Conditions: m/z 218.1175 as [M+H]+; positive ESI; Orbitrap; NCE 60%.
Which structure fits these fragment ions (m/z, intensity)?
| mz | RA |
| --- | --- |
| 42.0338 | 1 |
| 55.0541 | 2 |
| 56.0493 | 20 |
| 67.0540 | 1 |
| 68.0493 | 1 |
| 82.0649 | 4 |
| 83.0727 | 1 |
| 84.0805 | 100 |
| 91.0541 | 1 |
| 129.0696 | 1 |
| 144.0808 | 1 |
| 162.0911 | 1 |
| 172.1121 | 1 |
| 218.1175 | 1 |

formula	C13H15NO2
smiles	O=C1C=C2C=CC3CC2(O1)C1CCCCN31
main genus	Flueggea
